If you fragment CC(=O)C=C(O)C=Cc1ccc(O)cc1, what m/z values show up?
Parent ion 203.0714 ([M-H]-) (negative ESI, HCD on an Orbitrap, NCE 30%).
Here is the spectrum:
# intense (above 30% of base peak)
119.050 145.029
# moderate (5-30%)
161.061
# faint (below 5%)
83.014 203.071
